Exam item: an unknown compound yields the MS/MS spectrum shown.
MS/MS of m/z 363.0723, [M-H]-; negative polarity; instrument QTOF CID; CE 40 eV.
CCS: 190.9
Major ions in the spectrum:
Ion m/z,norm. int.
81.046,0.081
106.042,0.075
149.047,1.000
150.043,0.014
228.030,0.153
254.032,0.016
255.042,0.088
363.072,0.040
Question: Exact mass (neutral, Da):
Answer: 364.0806
Question: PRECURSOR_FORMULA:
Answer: C16H13F2N4O2S-
Question: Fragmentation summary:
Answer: 255.042 C11H9F2N2OS-, 228.030 C10H8F2NOS-, 106.042 C5H4N3-, 81.046 C4H5N2-
Question: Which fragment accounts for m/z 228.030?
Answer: C10H8F2NOS-
Question: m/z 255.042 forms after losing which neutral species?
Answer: C5H4N2O
Question: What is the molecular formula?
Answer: C16H14F2N4O2S
Question: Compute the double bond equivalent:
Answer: 11
Question: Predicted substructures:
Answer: amide; benzene ring; pyrazole; thiazole
Question: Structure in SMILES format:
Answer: Cc1sc(NC(=O)c2cnn(C)c2)nc1-c1ccc(OC(F)F)cc1
